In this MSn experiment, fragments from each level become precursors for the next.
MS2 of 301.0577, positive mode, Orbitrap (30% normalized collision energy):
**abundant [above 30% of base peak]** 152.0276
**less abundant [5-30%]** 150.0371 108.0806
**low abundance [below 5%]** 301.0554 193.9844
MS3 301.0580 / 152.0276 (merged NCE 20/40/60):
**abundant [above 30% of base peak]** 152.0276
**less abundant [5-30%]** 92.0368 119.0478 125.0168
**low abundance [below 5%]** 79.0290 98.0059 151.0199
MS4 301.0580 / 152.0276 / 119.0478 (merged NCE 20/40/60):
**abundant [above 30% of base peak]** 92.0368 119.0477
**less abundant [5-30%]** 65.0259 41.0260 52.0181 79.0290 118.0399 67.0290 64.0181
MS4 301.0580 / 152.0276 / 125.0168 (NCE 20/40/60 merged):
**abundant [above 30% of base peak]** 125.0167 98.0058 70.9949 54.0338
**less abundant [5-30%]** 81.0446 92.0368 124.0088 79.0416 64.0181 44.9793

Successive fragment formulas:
C14H13N4S2+, minus C8H7NS gives C6H6N3S+, minus HS gives C6H5N3+
C14H13N4S2+, minus C8H7NS gives C6H6N3S+, minus CHN gives C5H5N2S+
Adduct	[M+H]+
Formula	C14H12N4S2
Name	1-(2,1,3-benzothiadiazol-5-yl)-3-(4-methylphenyl)thiourea
Smiles	Cc1ccc(NC(=S)Nc2ccc3nsnc3c2)cc1
